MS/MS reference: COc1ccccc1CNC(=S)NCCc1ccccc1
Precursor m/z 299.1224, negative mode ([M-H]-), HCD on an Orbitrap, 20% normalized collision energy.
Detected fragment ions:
57.975(4) 161.071(64) 163.033(13) 195.059(100) 299.121(13)
